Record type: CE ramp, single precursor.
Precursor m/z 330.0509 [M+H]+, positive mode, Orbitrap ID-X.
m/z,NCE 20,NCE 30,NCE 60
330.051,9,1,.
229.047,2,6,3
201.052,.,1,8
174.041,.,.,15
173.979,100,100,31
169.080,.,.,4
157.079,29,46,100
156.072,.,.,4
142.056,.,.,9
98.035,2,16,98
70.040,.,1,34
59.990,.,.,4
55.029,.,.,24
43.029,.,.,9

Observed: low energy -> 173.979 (C4H4N3OS2+) base peak; high energy -> 157.079 (C7H13N2S+) base peak.
Annotated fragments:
173.979 C4H4N3OS2+, 157.079 C7H13N2S+
Which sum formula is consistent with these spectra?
C11H15N5OS3
Predicted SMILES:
CC(C)(C)c1csc(NC(=O)CSc2nnc(N)s2)n1
